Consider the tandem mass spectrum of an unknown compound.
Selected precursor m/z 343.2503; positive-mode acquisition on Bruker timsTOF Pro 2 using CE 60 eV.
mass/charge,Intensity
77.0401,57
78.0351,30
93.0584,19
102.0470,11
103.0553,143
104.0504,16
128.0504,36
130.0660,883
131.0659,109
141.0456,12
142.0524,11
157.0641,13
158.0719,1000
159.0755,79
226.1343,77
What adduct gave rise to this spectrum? [M+H]+
Formula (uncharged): C20H30N4O
Compound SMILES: CC(C)C(CCO)NCc1cn(C2CCCC2)nc1-c1ccccn1
